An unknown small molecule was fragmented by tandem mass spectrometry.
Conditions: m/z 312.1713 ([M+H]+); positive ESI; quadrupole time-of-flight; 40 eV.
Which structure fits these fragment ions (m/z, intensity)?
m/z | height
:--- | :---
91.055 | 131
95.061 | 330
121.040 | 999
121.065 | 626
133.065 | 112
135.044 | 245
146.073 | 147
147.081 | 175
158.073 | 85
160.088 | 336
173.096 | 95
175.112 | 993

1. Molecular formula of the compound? C18H21N3O2
2. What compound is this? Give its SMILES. COc1cccc(C2CC(C)CN2C(=O)Nc2ccncc2)c1
